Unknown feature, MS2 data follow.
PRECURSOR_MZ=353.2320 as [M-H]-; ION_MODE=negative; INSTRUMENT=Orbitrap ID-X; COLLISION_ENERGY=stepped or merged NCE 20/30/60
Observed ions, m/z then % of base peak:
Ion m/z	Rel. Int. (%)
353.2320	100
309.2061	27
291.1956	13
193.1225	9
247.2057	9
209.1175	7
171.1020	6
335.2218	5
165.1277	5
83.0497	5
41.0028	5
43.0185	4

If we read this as [M-H]-, the neutral should be 353.2320 + 1.0073 = 354.2393 Da.
Got 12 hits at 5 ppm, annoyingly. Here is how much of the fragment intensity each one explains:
C13H31FN6O4 +0.5 ppm, 72%
C14H35N4O4P -0.9 ppm, 72%
C18H36F2O2S -3.2 ppm, 76%
C20H34O5 -3.8 ppm, 100%
Top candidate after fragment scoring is C20H34O5 at -3.8 ppm with RDBE 4.
Breaking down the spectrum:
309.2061 C18H29O4-, loss of C2H4O
291.1956 C18H27O3-, loss of C2H6O2
247.2057 C17H27O-, loss of C3H6O4
209.1175 C12H17O3-, loss of C8H16O2
193.1225 C12H17O2-, loss of C8H16O3
So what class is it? Eicosanoids
Reported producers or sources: Larix sibirica, Homo sapiens, Allium sativum, Allium cepa and 1 more
Which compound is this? (Z)-7-[(1R,3R,5S)-3,5-dihydroxy-2-[(E,3S)-3-hydroxyoct-1-enyl]cyclopentyl]hept-5-enoic acid, C20H34O5, SMILES C1(CC=CCCCC(=O)O)C(O)CC(O)C1C=CC(O)CCCCC.
Why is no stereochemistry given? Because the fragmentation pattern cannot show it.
